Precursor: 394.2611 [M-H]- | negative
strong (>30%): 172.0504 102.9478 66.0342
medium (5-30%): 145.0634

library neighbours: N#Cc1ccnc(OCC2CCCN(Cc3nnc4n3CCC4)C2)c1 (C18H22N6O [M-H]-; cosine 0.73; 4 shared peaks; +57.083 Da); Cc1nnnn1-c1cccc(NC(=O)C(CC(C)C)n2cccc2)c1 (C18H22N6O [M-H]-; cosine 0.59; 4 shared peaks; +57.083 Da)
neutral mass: 395.2685
candidate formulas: C23H33N5O (-0.3 ppm), C23H41NS2 (+0.8 ppm), C15H35ClFN9 (-1.1 ppm), C21H38N3O2P (-4.5 ppm); 12 CHNOPSFCl formulas within 5 ppm
formula: C23H33N5O
smiles: Cc1nc2cc(NC(=O)C(CC(C)C)n3cccc3)ccc2n1CCCN(C)C
instrument: Orbitrap ID-X
collision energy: NCE 60%
